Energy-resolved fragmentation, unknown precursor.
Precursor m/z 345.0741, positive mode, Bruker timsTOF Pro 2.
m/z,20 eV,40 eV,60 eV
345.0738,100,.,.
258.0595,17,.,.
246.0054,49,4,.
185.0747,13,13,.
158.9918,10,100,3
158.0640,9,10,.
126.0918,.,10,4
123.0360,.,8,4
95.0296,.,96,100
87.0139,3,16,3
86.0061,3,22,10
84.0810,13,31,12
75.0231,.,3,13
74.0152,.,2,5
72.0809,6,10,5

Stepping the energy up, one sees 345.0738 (C14H18FN2O3S2+) lose its lead to 95.0296 (C6H4F+).
Which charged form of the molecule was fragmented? [M+H]+. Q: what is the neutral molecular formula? C14H17FN2O3S2. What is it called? 3-(4-fluorobenzenesulfonyl)-4-(pyrrolidine-1-carbonyl)-1,3-thiazolidine. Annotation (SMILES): O=C(C1CSCN1S(=O)(=O)c1ccc(F)cc1)N1CCCC1.
